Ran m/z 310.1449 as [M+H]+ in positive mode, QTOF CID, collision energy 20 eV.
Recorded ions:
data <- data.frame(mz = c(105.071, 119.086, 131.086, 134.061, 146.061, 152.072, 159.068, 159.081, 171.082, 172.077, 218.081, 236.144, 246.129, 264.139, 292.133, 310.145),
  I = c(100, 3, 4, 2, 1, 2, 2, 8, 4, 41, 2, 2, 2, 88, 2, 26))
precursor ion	C19H20NO3+
fragments	264.139 C18H18NO+, 172.077 C11H10NO+, 105.071 C8H9+
neutral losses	CH2O2 (formic acid (or H2O + CO)) to 264.139
formula	C19H19NO3
rdbe	11
smiles	C(=O)(Nc1cccc(CC(=O)O)c1)C1CC1c1ccccc1C
name	rac-2-{3-[(1R,2R)-2-(2-methylphenyl)cyclopropaneamido]phenyl}acetic acid
